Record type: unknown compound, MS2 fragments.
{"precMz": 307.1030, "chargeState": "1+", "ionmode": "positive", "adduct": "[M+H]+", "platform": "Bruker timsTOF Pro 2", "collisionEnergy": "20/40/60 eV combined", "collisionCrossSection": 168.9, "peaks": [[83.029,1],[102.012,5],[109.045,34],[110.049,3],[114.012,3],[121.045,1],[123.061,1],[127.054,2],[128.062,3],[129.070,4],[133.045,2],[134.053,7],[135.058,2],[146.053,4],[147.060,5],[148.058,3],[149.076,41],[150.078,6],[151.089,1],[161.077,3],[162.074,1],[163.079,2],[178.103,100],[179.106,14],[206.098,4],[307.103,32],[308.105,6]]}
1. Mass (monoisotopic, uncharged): 306.0951
2. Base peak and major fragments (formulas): 178.103 C11H13FN+; 149.076 C10H10F+; 134.053 C9H7F+; 109.045 C7H6F+; 102.012 C2H4N3S+
3. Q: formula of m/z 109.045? C7H6F+
4. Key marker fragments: 109.045 = fluorobenzyl
5. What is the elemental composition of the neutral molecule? C14H15FN4OS
6. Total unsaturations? 9
7. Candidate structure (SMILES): CC1c2ccc(F)cc2CCN1CC(=O)Nc1nncs1
